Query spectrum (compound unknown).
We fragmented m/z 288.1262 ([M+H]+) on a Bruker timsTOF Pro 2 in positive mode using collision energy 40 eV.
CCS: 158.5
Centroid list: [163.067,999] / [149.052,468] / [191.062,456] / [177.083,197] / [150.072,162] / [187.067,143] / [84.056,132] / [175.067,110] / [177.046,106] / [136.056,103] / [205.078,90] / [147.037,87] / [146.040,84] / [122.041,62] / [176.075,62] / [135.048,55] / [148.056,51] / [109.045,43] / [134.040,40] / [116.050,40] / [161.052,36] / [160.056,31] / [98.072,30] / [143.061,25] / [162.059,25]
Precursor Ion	C14H15FN5O+
Fragments	191.062 C10H8FN2O+, 187.067 C11H8FN2+, 177.083 C10H10FN2+, 175.067 C10H8FN2+, 163.067 C9H8FN2+, 150.072 C9H9FN+, 149.052 C8H6FN2+, 84.056 C3H6N3+
Formula	C14H14FN5O
Groups	aniline nitrogen; nitrile; benzene ring; morpholine; aryl fluoride
Smiles	Cn1cnnc1C1CN(c2cccc(F)c2C#N)CCO1
